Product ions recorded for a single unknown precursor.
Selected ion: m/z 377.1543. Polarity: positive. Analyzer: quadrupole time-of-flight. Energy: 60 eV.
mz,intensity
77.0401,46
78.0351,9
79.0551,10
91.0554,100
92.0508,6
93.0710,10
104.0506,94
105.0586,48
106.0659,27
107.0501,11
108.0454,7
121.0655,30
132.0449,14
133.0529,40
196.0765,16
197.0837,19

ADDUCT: [M+H]+
FORMULA: C19H24N2O4S
NAME: N-{4-[methyl(propan-2-yl)sulfamoyl]phenyl}-2-(2-methylphenoxy)acetamide
SMILES: Cc1ccccc1OCC(=O)Nc1ccc(S(=O)(=O)N(C)C(C)C)cc1
